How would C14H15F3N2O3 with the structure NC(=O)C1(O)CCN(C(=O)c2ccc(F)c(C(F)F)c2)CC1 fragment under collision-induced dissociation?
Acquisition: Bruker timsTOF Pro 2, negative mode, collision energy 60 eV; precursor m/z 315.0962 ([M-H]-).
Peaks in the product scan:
125.020; 1.00 [C7H3F2-]
105.016; 0.99
145.027; 0.51 [C7H4F3-]
219.055; 0.31
160.040; 0.18
113.004; 0.17
154.030; 0.12
180.028; 0.11
128.013; 0.09 [C8H2NO-]
160.018; 0.09
185.039; 0.09
156.055; 0.07 [C6H8N2O3-]
200.026; 0.06
181.051; 0.05
125.067; 0.05
